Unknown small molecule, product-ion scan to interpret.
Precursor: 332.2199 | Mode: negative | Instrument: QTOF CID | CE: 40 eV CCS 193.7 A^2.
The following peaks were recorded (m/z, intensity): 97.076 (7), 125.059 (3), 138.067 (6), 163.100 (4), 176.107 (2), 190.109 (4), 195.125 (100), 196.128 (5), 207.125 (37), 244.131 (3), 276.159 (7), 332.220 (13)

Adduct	[M-H]-
Neutral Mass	333.2277
Fragments	276.159 C12H18N7O-, 207.125 C10H15N4O-, 195.125 C9H15N4O-
Formula	C16H27N7O
Smiles	COCc1n[nH]c(C2CCCCN2Cc2ncnn2C(C)(C)C)n1
